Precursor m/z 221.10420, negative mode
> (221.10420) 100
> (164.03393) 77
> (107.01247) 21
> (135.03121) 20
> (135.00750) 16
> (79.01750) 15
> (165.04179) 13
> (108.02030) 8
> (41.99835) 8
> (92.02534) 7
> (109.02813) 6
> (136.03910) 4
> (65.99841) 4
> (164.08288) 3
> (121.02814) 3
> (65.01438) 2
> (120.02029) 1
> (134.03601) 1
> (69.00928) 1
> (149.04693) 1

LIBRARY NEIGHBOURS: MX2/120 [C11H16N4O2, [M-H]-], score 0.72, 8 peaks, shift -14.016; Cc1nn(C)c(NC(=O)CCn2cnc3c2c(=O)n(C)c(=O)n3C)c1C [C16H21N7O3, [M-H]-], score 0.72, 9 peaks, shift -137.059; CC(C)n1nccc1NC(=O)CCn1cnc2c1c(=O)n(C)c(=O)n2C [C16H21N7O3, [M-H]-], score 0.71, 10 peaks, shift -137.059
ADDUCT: [M-H]-
FORMULA: C10H14N4O2
FRAGMENTS: 165.04179 C6H5N4O2-; 164.03393 C6H4N4O2-; 136.03910 C5H4N4O-; 135.03121 C5H3N4O-; 135.00750 C5HN3O2-; 41.99835 CNO-
NEUTRAL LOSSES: C4H8 (butene) to 165.04179
DIAGNOSTIC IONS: 41.99835 = cyanate
RDBE: 6
NAME: 3-Isobutyl-1-methylxanthine
SMILES: CC(C)Cn1c(=O)n(C)c(=O)c2[nH]cnc21
INSTRUMENT: Orbitrap ID-X, MSn scans merged into one pseudo-MS2
COLLISION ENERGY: merged NCE 20/40/45/60
